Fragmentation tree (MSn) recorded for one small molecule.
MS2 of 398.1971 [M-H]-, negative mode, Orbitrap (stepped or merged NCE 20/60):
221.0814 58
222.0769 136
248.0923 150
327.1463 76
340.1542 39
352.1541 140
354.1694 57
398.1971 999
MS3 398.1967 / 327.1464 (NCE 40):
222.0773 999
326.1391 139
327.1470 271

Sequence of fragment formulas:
C24H24N5O-, minus C4H7O gives C20H17N5-
- Molecular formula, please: C24H25N5O
- Write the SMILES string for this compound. Cc1cc(C)cc(Nc2c(-c3ccc(N4CCOCC4)cc3)nc3cnccn23)c1
- Name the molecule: N-(3,5-DIMETHYLPHENYL)-2-[4-(MORPHOLIN-4-YL)PHENYL]IMIDAZO[1,2-A]PYRAZIN-3-AMINE
